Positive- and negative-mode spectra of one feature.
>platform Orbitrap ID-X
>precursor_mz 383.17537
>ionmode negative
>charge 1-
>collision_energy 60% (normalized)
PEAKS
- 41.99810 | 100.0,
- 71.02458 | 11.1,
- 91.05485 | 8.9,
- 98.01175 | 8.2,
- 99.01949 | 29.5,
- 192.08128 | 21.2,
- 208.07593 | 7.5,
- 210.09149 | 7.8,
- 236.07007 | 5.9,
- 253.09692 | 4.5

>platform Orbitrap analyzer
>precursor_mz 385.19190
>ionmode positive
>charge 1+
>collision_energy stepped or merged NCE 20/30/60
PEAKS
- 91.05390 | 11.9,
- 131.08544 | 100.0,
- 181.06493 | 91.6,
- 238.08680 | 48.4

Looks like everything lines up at 384.1826 from 383.17537 as [M-H]-, 384.1846 from 385.19190 as [M+H]+ neutral.
Formula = C25H24N2O2
Fragments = from the [M+H]+ precursor, 238.08680 C15H12NO2+, 181.06493 C13H9O+, 131.08544 C10H11+, 91.05390 C7H7+
Smiles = O=C(CNC(=O)c1ccc(-c2ccccc2)cc1)NC1CCCc2ccccc21
